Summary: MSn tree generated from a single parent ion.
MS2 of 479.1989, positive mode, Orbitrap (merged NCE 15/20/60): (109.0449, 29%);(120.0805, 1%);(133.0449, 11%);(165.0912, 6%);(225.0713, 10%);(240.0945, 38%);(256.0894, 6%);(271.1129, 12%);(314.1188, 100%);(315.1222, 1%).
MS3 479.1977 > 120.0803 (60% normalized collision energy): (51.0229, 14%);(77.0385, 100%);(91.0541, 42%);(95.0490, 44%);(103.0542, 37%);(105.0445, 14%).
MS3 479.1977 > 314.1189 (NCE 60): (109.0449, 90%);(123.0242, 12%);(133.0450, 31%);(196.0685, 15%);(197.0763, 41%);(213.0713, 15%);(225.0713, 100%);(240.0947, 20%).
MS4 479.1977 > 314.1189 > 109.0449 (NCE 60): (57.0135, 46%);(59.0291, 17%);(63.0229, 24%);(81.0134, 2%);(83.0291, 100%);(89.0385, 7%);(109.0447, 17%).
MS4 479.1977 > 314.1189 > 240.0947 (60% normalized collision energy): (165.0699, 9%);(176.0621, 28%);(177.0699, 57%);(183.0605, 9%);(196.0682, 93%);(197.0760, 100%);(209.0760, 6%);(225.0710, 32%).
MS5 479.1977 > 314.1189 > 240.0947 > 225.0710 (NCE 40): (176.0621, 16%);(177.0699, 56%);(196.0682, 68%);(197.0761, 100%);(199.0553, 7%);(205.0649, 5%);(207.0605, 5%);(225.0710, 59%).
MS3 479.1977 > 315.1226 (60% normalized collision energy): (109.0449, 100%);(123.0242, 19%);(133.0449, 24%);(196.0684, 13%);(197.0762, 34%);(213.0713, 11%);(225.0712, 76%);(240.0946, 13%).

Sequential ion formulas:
C27H28FN2O5+ -(C19H18FNO5)-> C8H10N+
C27H28FN2O5+ -(C9H11NO2)-> C18H17FNO3+ -(C11H11NO3)-> C7H6F+
C27H28FN2O5+ -(C9H11NO2)-> C18H17FNO3+ -(C2H4NO2)-> C16H13FO+ -(CH3)-> C15H10FO+
1. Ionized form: [M+H]+
2. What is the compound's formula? C27H27FN2O5
3. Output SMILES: COc1cc2c(cc1OC)C(c1ccc(F)cc1)N(C(=O)NC(Cc1ccccc1)C(=O)O)CC2
